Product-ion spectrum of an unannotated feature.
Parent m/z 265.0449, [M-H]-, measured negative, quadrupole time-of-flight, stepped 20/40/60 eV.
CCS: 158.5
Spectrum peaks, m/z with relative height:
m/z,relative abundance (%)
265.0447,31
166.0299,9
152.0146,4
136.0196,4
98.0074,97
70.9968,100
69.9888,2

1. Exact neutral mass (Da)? 266.0525
2. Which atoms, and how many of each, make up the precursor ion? C12H10FN2O2S-
3. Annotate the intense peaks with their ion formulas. 98.0074 C4H4NS-
4. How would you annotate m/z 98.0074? C4H4NS-
5. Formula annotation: C12H11FN2O2S
6. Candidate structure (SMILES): c1cc(F)c(OC)cc1NC(=O)c1scnc1C
